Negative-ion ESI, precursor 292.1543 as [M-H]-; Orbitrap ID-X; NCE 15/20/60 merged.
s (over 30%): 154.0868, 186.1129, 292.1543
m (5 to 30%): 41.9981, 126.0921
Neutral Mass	293.1627
Candidate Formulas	C10H24N5O3P (-0.3 ppm), C9H20FN7O3 (+1.4 ppm), C16H23NO4 (-3.9 ppm); 7 CHNOPSFCl formulas within 5 ppm
Formula	C16H23NO4
Diagnostic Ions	41.9981 = cyanate
Smiles	CCCCCC(=O)NC(Cc1ccc(O)cc1)C(=O)OC
Name	Defensamide
